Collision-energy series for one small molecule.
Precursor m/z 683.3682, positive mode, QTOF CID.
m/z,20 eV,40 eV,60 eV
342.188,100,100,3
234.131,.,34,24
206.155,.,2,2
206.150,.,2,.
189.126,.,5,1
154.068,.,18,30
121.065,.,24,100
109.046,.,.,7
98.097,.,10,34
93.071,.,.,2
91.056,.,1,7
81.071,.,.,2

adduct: [2M+H]+
fragments: 98.097 C6H12N+
formula: C21H24FNO2
smiles: c1ccc(OC)c(C2(CNC(=O)Cc3ccc(F)cc3)CCCC2)c1
